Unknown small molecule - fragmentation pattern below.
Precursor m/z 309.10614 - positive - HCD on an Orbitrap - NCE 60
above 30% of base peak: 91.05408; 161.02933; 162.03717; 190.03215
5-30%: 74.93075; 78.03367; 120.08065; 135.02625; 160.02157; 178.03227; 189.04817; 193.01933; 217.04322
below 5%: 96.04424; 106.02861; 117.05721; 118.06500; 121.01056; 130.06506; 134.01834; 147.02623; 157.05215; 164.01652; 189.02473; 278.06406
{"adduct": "[M+H]+", "neutral_losses": "C7H8 (toluene) to 217.04322", "formula": "C18H16N2OS", "smiles": "CN(Cc1ccccc1)C(=O)c1ccc(-c2cccs2)nc1", "name": "N-BENZYL-N-METHYL-6-(THIOPHEN-2-YL)PYRIDINE-3-CARBOXAMIDE"}
